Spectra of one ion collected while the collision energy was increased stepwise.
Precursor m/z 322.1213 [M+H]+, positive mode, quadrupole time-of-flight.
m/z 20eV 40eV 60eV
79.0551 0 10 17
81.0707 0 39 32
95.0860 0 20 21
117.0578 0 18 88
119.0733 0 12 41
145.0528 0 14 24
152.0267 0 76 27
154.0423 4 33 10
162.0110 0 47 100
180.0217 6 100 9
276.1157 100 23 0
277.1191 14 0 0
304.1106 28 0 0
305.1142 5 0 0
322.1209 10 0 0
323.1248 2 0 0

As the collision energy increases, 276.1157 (C16H19ClNO+) gives way to 162.0110 (C9H5ClN+) as the dominant ion.
{"fragments": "304.1106 C17H19ClNO2+; 276.1157 C16H19ClNO+; 180.0217 C9H7ClNO+; 162.0110 C9H5ClN+; 154.0423 C8H9ClN+; 152.0267 C8H7ClN+; 145.0528 C9H7NO+; 119.0733 C8H9N+", "formula": "C17H20ClNO3", "smiles": "O=C(O)C1CCC(CC(=O)N2CCc3cc(Cl)ccc32)CC1"}
